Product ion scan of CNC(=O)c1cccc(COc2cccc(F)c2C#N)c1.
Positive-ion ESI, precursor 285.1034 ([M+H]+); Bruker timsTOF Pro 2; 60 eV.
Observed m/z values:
M/Z	I %	annotation
77.038	3	C6H5+
89.039	58	C7H5+
90.046	100	C7H6+
116.050	4
118.041	5	C8H6O+
119.049	5	C8H7O+
120.080	3	C8H10N+
Collision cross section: 158.2
